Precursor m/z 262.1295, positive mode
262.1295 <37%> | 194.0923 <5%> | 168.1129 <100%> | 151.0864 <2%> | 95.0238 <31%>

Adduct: [M+H]+
Neutral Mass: 261.1226
Formula: C12H15N5O2
Fragments: 194.0923 C9H12N3O2+, 168.1129 C8H14N3O+, 95.0238 C4H3N2O+
Smiles: Cc1noc(C2CCCN(C(=O)c3cn[nH]c3)C2)n1
Instrument: Orbitrap ID-X
Collision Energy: NCE 20%
